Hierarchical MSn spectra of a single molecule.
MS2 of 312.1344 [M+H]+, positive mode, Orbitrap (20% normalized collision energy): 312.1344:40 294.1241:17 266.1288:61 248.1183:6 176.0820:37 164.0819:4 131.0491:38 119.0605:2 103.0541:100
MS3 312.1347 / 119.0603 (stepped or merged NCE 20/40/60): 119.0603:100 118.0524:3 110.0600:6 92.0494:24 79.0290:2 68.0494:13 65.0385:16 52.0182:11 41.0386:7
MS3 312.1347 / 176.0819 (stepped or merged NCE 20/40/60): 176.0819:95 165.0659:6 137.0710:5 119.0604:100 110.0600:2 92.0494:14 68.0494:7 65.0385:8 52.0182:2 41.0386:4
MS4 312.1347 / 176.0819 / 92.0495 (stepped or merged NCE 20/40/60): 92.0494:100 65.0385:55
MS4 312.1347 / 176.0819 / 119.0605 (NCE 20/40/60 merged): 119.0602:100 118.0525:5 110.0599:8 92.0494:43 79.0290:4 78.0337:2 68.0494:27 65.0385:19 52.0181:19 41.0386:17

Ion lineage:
C17H18N3O3+, minus C10H11NO3 gives C7H7N2+
C17H18N3O3+, minus C8H8O2 gives C9H10N3O+, minus C2H3NO gives C7H7N2+
{"formula": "C17H17N3O3", "smiles": "O=C(NCC(C(=O)O)c1ccccc1)c1ccnc(C2CC2)n1"}
